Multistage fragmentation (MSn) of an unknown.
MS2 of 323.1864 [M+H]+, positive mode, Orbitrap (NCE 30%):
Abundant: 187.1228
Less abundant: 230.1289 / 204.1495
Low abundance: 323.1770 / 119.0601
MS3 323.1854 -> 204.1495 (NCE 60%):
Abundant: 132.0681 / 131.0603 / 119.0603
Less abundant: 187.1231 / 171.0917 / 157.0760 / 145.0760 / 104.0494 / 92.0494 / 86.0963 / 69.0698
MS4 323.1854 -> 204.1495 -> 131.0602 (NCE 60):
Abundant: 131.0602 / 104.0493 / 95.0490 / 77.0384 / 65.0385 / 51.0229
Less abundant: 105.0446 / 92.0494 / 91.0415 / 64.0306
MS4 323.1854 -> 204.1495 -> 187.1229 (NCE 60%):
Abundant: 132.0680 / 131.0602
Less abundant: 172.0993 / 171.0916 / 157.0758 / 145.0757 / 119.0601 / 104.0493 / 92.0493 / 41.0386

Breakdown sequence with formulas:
C19H23N4O+ -(C7H5NO)-> C12H18N3+ -(C4H11N)-> C8H7N2+
C19H23N4O+ -(C7H5NO)-> C12H18N3+ -(H3N)-> C12H15N2+
{"formula": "C19H22N4O", "smiles": "c12ccccc1[nH]c(C(NC(=O)Nc1ccccc1)C(C)CC)n2"}
